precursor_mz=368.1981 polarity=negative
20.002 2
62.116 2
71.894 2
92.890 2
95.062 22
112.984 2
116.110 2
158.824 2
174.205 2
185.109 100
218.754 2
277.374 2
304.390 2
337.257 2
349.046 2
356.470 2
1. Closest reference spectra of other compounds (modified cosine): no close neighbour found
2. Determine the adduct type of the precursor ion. [M-H]-
3. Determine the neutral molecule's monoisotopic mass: 369.2052
4. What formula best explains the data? C21H27N3O3
5. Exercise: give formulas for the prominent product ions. 185.109 C12H13N2-, 95.062 C5H7N2-
6. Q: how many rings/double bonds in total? 10
7. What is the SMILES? Cc1cc(C)n(Cc2ccc(C(=O)N3CCCCC3CCC(=O)O)cc2)n1
8. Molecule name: 3-(1-{4-[(3,5-dimethyl-1H-pyrazol-1-yl)methyl]benzoyl}piperidin-2-yl)propanoic acid
9. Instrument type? Bruker timsTOF Pro 2
10. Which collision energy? 40 eV
11. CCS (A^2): 201.8
